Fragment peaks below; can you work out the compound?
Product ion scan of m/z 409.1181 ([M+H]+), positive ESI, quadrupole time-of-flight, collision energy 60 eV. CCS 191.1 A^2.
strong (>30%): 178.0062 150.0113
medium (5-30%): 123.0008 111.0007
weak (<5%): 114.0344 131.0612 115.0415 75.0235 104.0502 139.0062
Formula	C20H17ClN6O2
Groups	amide; benzene ring; aryl chloride
Smiles	c1(C(=O)NCc2nnnn2-c2ccccc2)c(-c2ccccc2Cl)noc1CC
Name	3-(2-chlorophenyl)-5-ethyl-N-[(1-phenyl-1H-1,2,3,4-tetrazol-5-yl)methyl]-1,2-oxazole-4-carboxamide
